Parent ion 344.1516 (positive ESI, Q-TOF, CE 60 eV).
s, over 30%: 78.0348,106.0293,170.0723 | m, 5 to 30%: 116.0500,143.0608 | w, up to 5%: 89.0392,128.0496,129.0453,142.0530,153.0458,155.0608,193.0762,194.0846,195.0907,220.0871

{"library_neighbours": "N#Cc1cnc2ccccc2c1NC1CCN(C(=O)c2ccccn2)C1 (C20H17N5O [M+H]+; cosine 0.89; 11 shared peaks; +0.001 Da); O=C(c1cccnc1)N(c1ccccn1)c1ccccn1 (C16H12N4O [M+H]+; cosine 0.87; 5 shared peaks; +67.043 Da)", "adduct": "[M+H]+", "candidate_formulas": "C20H17N5O (+3.0 ppm), C20H25NS2 (+4.3 ppm), C12H24F2N3O4P (-8.5 ppm); 47 CHNOPSFCl formulas within 10 ppm", "formula": "C20H17N5O", "precursor_ion": "C20H18N5O+", "fragments": "220.0871 C14H10N3+; 170.0723 C10H8N3+; 143.0608 C9H7N2+; 106.0293 C6H4NO+; 78.0348 C5H4N+", "smiles": "c1ncccc1C(=O)N1CCC(Nc2c(C#N)cnc3ccccc23)C1"}
